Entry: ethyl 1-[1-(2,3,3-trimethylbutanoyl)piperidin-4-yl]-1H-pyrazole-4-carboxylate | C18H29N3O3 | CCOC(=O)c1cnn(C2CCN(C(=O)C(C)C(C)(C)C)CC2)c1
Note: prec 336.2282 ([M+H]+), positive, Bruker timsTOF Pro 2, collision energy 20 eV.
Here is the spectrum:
(84.082, 5) <C5H10N+>
(85.102, 21) <C6H13+>
(113.097, 4) <C7H13O+>
(224.140, 100) <C11H18N3O2+>
(290.187, 11) <C16H24N3O2+>
(336.229, 20) <C18H30N3O3+>
